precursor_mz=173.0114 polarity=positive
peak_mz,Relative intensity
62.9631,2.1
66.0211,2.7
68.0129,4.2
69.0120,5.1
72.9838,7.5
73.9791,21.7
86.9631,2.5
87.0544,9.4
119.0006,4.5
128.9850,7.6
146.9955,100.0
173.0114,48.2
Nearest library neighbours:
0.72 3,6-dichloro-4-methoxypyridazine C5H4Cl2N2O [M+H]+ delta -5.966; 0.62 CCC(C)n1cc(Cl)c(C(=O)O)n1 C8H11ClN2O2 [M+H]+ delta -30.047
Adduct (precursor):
[M+H]+
What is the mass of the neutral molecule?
172.0040
Provide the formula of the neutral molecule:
C6H5ClN2O2
Give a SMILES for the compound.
O1CCOc2cc(Cl)nnc21
Instrument:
Orbitrap ID-X, MSn scans merged into one pseudo-MS2
Which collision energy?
stepped or merged NCE 20/40/45/60
